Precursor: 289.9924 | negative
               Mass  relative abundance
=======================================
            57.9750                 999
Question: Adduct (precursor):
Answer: [M-H]-
Question: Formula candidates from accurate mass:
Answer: C11H8F3NOS2 (-0.9 ppm), C7H5F4NO7 (-1.8 ppm), C7H12Cl2FN3O2S (-5.0 ppm); 25 CHNOPSFCl formulas within 5 ppm
Question: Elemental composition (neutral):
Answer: C11H8F3NOS2
Question: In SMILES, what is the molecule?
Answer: O=C1NC(=S)SC1Cc1ccc(C(F)(F)F)cc1
Question: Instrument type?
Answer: Orbitrap ID-X
Question: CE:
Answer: NCE 60%
